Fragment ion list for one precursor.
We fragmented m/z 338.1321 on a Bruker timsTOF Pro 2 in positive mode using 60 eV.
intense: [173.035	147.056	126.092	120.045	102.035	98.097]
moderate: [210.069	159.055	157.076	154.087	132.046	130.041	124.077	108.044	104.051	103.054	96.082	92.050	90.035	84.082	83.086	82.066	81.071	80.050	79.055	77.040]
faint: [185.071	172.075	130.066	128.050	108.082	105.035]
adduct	[M+H]+
neutral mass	337.1238
formula	C16H17F2N3O3
smiles	O=C1NCCCCC1Cc1nc(-c2ccccc2OC(F)F)no1
